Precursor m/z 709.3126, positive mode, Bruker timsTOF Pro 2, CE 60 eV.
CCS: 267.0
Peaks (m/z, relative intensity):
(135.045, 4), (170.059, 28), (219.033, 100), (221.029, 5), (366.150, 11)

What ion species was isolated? [2M+Na]+. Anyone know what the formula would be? C20H25NO2S. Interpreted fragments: 366.150 C20H25NNaO2S+; 219.033 C9H10NNaO2S+; 170.059 C9H9NNaO+. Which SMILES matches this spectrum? CC(C)(C)c1ccc(CS(=O)CCC(=O)Nc2ccccc2)cc1. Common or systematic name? 3-[(4-tert-butylphenyl)methanesulfinyl]-N-phenylpropanamide.
